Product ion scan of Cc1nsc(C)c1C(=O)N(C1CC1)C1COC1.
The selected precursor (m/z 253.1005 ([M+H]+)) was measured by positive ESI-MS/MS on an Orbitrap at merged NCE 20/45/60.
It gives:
mz,intensity
253.1006,100
140.0162,30
98.9895,10
181.0430,8
70.9946,8
139.0322,7
41.0384,7
153.0478,4
165.0480,3
112.0212,3
126.0368,3
